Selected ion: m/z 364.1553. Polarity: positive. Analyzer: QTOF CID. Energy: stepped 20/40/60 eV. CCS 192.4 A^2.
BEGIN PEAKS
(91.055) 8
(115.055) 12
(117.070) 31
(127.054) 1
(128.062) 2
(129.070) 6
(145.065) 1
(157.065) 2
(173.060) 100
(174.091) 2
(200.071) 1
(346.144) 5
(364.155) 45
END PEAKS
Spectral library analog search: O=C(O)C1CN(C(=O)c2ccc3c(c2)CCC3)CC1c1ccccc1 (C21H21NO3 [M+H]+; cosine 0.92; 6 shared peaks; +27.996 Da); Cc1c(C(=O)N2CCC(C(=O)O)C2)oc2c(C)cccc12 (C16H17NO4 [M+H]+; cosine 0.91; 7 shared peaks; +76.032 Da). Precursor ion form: [M+H]+. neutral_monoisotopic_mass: 363.1471. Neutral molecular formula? C22H21NO4. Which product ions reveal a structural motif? 91.055 = benzyl/tropylium. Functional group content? carboxylic acid, amide, benzene ring, pyrrolidine, furan. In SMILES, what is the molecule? c1c(C)c(C)cc2cc(C(=O)N3CC(C(=O)O)C(c4ccccc4)C3)oc12. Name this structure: (3S,4R)-1-(5,6-dimethyl-1-benzofuran-2-carbonyl)-4-phenylpyrrolidine-3-carboxylic acid.
